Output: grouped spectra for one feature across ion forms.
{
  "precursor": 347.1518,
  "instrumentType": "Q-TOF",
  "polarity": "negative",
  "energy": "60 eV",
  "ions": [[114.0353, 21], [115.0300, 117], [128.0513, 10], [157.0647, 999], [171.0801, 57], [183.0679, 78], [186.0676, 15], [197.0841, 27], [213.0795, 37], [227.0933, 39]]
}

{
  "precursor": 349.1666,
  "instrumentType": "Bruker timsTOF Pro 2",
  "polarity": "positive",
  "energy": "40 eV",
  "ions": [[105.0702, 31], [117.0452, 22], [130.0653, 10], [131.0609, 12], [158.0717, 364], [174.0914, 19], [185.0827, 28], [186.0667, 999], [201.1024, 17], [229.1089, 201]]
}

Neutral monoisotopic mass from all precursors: 348.1591 from 347.1518 as [M-H]-, 348.1593 from 349.1666 as [M+H]+.
1. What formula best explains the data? C20H20N4O2
2. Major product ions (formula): from the [M-H]- precursor, 227.0933 C12H11N4O-, 213.0795 C11H9N4O-, 183.0679 C10H7N4-, 157.0647 C11H9O-
3. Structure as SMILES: Cc1nnc(-c2ccc(C(=O)N3CCOCC3c3ccccc3)cc2)[nH]1
